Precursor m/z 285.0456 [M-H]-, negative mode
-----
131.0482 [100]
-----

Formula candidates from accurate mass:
C13H10N4O2S (+1.5 ppm), C12H12ClFN2O3 (+2.9 ppm), C11H12FN2O4P (+3.5 ppm), C12H14O6S (+6.2 ppm), C12H12ClF5 (-6.6 ppm); 48 CHNOPSFCl formulas within 10 ppm
Neutral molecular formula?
C13H10N4O2S
RDBE:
11
In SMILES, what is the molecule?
NC(=O)Nc1ccc(-c2noc(-c3ccsc3)n2)cc1
MS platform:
Bruker timsTOF Pro 2
CE:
40 eV
Collision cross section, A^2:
190.7
